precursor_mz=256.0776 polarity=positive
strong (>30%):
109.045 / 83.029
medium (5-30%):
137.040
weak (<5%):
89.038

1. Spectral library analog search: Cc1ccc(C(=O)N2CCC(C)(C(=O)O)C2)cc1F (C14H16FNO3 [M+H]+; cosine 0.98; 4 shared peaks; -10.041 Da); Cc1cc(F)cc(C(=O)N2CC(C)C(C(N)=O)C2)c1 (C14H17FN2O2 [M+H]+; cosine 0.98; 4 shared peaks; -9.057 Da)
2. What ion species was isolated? [M+H-NH3]+
3. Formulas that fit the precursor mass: C17H17ClO (+0.3 ppm), C16H17O2P (+0.9 ppm), C15H13FN2O2 (+2.8 ppm), C10H13F5N2O (+7.6 ppm), C10H16N4O3S (+9.4 ppm); 29 CHNOPSFCl formulas within 10 ppm
4. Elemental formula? C15H13FN2O2
5. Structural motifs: amide; benzene ring; aryl fluoride
6. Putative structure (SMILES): Cc1c(F)cccc1C(=O)Nc1cccc(C(N)=O)c1
7. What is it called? N-(3-carbamoylphenyl)-3-fluoro-2-methylbenzamide
8. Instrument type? Bruker timsTOF Pro 2
9. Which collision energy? 60 eV
10. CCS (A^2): 159.1
